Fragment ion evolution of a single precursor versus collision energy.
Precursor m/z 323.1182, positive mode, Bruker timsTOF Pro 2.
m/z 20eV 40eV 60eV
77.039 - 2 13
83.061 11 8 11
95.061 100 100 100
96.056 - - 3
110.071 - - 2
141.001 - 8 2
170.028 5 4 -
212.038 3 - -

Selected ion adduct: [M+H]+. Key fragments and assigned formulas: 95.061 C5H7N2+, 83.061 C4H7N2+, 77.039 C6H5+. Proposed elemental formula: C14H18N4O3S. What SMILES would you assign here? Cn1cc(CNC(=O)CCNS(=O)(=O)c2ccccc2)cn1. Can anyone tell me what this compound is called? 3-benzenesulfonamido-N-[(1-methyl-1H-pyrazol-4-yl)methyl]propanamide.
